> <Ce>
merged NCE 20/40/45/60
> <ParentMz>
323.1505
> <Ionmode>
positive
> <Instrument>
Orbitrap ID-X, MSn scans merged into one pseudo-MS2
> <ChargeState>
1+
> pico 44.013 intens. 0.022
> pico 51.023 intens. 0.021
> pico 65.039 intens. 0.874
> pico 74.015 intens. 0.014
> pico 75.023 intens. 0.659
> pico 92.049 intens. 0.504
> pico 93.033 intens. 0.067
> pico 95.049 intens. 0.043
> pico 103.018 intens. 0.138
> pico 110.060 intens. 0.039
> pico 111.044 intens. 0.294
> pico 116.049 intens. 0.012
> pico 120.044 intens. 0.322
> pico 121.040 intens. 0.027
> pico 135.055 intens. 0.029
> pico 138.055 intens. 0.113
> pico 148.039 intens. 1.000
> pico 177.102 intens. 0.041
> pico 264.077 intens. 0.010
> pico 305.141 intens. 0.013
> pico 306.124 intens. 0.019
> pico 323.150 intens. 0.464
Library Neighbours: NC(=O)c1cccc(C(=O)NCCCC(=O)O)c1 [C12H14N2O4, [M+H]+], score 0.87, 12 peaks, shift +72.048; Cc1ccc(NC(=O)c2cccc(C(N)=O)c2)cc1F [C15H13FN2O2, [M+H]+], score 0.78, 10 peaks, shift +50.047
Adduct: [M+H]+
Formula: C18H18N4O2
Smiles: CCCn1c(NC(=O)c2cccc(C(N)=O)c2)nc2ccccc21
Name: Takinib
